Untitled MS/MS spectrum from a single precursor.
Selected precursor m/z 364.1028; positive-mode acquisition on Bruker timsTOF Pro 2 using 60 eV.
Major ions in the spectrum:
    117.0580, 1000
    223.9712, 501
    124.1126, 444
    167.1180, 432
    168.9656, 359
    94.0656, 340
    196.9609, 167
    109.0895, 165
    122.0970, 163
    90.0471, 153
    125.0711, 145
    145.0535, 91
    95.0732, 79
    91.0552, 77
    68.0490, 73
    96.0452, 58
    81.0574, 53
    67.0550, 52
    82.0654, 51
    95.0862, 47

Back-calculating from [M+H]+, 364.1028 - 1.0073 yields a neutral mass of 363.0955 Da.
Allowing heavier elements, C17H22BrN3O fits at +2.5 ppm (RDBE 8).
Fragment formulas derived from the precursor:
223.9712 C9H7BrNO+, loss of C8H16N2
168.9656 C7H6Br+, loss of C10H17N3O
167.1180 C9H15N2O+, loss of C8H8BrN
124.1126 C8H14N+, loss of C9H9BrN2O
117.0580 C8H7N+, loss of C9H16BrN2O
109.0895 C7H11N+, loss of C10H12BrN2O
94.0656 C6H8N+, loss of C11H15BrN2O
Answer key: 5-bromo-N-(1-cyclopropyl-4-methylpyrrolidin-3-yl)-2,3-dihydro-1H-isoindole-2-carboxamide (C17H22BrN3O); SMILES CC1CN(C2CC2)CC1NC(=O)N1Cc2ccc(Br)cc2C1
